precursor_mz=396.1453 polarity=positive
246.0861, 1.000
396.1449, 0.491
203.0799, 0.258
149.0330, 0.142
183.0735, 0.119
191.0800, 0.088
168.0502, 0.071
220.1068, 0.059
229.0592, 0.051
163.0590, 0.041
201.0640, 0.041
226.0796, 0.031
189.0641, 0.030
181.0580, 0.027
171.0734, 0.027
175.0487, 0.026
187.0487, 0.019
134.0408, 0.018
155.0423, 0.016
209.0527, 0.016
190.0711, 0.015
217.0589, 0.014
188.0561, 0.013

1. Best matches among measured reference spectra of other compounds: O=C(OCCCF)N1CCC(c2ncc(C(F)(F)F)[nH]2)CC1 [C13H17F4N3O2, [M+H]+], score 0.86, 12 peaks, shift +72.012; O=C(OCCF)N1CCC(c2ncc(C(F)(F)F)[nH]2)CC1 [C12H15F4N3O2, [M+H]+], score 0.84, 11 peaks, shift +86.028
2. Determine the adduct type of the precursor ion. [M+H]+
3. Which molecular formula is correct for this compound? C18H17F4N5O
4. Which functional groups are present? nitrile, urea, benzene ring, piperidine, imidazole, trifluoromethyl, aryl fluoride
5. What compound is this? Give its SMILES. N#Cc1ccc(CNC(=O)N2CCCC(c3ncc(C(F)(F)F)[nH]3)C2)cc1F
6. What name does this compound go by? N-[(4-cyano-3-fluorophenyl)methyl]-3-[5-(trifluoromethyl)-1H-imidazol-2-yl]piperidine-1-carboxamide
7. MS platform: Bruker timsTOF Pro 2
8. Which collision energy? 20/40/60 eV combined
9. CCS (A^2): 187.5
